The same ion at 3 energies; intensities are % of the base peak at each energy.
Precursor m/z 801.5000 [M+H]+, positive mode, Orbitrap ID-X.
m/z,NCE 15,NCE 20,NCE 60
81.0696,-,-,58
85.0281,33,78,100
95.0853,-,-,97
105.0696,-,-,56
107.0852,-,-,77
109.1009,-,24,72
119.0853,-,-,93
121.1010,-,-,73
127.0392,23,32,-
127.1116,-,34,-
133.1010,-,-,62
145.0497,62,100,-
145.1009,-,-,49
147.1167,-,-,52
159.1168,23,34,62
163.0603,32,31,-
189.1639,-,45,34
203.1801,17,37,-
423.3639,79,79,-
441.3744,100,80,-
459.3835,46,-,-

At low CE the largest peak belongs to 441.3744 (C30H49O2+); by high CE, 85.0281 (C4H5O2+) is largest.
formula: C42H72O14
class: Steroidal glycosides
smiles: CC(CCC(O)C(C)(C)O)C1CCC2(C)C3CC=C4C(CCC(OC5OC(COC6OC(CO)C(O)C(O)C6O)C(O)C(O)C5O)C4(C)C)C3(C)C(O)CC12C
name: Mogroside II-A2
